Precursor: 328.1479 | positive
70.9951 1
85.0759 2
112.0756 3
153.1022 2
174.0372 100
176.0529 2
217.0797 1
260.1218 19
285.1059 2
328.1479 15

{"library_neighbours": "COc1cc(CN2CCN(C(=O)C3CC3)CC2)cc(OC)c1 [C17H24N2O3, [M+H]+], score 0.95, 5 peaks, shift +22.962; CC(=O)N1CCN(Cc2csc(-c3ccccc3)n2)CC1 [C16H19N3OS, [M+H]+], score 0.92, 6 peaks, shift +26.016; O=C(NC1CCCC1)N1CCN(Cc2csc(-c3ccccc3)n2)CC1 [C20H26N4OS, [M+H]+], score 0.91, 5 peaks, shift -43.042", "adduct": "[M+H]+", "formula": "C18H21N3OS", "precursor_ion": "C18H22N3OS+", "fragments": "260.1218 C14H18N3S+; 174.0372 C10H8NS+", "smiles": "O=C(C1CC1)N1CCN(Cc2csc(-c3ccccc3)n2)CC1", "instrument": "Orbitrap ID-X", "collision_energy": "NCE 30%"}
